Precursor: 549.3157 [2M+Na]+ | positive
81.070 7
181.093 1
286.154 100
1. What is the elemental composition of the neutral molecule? C14H21N3O2
2. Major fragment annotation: 286.154 C14H21N3NaO2+
3. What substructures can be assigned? amide; alcohol; pyridine; pyrrolidine
4. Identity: [(2R)-1-{6-[(propan-2-yl)amino]pyridine-3-carbonyl}pyrrolidin-2-yl]methanol
5. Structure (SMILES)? CC(C)Nc1ccc(C(=O)N2CCCC2CO)cn1
6. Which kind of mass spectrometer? Bruker timsTOF Pro 2
7. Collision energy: stepped 20/40/60 eV
8. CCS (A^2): 243.0
